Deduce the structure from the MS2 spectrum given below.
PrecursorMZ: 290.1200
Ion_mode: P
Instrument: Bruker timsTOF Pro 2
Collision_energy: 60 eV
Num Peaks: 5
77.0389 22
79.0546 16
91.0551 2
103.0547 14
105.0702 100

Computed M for [M+H]+: 290.1200 - 1.0073 = 289.1127
Elemental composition C16H19NO2S (-3.2 ppm, RDBE 8), picked from 28 formulas within 10 ppm.
What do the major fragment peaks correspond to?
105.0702 C8H9+, loss of C8H11NO2S
103.0547 C8H7+, loss of C8H13NO2S
79.0546 C6H7+, loss of C10H13NO2S
77.0389 C6H5+, loss of C10H15NO2S; phenyl
Structural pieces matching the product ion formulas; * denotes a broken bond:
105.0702 *Cc1ccccc1C
103.0547 *Cc1ccccc1C
79.0546 *c1ccccc1
77.0389 *c1ccccc1
With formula C16H19NO2S, the structure that explains the spectrum is Cc1ccccc1CC(C)NS(=O)(=O)c1ccccc1.
